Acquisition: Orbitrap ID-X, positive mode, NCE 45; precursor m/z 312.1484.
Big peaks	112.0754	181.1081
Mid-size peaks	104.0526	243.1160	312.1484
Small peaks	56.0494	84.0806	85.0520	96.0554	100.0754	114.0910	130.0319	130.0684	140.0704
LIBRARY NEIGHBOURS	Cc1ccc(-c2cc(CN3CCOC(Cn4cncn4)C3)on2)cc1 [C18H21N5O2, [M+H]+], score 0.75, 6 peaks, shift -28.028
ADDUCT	[M+H]+
FORMULA	C13H21N5O2S
FRAGMENTS	243.1160 C11H19N2O2S+, 181.1081 C8H13N4O+, 130.0319 C5H8NOS+, 112.0754 C6H10NO+, 104.0526 C4H10NS+
SMILES	O=C(C1CN(CCn2nccn2)CCO1)N1CCSCC1
NAME	2-(thiomorpholine-4-carbonyl)-4-[2-(2H-1,2,3-triazol-2-yl)ethyl]morpholine
